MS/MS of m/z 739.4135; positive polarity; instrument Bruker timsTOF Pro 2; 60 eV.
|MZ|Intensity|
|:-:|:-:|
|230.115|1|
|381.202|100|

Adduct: [2M+Na]+
Neutral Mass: 358.2117
Formula: C18H26N6O2
Fragments: 381.202 C18H26N6NaO2+
Smiles: Cc1cc(CNC2CCN(c3nc(C(=O)N(C)C)nc(C)c3C)C2)on1
